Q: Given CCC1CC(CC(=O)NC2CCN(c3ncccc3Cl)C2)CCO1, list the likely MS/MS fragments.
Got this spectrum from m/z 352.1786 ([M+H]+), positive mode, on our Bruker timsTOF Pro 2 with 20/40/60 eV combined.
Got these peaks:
major [> 30 %]:
352.1799 [C18H27ClN3O2+]
moderate [5–30 %]:
95.0865 [C7H11+]; 141.0228 [C6H6ClN2+]; 181.0539 [C9H10ClN2+]; 198.0804 [C9H13ClN3+]
minor [≤ 5 %]:
111.9959 [C5H3ClN+]; 153.0229 [C7H6ClN2+]
CCS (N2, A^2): 186.4
